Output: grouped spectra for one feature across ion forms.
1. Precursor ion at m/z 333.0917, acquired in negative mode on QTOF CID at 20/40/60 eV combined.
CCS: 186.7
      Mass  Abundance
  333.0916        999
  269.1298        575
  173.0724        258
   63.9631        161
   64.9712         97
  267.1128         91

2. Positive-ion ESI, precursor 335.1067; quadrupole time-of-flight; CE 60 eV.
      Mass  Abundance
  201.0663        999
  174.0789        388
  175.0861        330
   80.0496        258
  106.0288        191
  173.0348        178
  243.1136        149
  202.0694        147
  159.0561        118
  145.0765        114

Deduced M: 334.0990 from 333.0917 as [M-H]-; 334.0994 from 335.1067 as [M+H]+.
Which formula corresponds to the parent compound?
C16H18N2O4S
Identify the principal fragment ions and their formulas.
from the [M-H]- precursor, 269.1298 C16H17N2O2-, 267.1128 C16H15N2O2-, 173.0724 C10H9N2O-, 64.9712 HO2S-, 63.9631 O2S-
What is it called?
N-(2-cyclopropyl-1,3-benzoxazol-6-yl)-2-(1,1-dioxo-1lambda6-thiolan-3-yl)acetamide
Structure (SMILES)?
O=C(CC1CCS(=O)(=O)C1)Nc1ccc2nc(C3CC3)oc2c1
